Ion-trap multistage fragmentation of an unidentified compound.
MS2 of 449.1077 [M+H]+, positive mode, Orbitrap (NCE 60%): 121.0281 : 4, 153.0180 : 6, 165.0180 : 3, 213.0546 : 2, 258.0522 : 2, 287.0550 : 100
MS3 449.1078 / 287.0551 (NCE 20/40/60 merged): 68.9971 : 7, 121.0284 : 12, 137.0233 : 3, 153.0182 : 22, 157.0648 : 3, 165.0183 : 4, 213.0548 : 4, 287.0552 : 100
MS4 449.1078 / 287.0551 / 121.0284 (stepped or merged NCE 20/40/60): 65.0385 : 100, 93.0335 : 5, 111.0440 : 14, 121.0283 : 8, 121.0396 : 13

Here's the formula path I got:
C21H21O11+, minus C6H10O5 gives C15H11O6+
Formula	C21H20O11
Class	Flavonoids / Flavonoid glycosides
Smiles	O=c1c(O)c(-c2ccc(O)cc2)oc2cc(OC3OC(CO)C(O)C(O)C3O)cc(O)c12
Reported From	Sedum sarmentosum, Maclura pomifera, Maclura cochinchinensis, Wisteria floribunda, among others
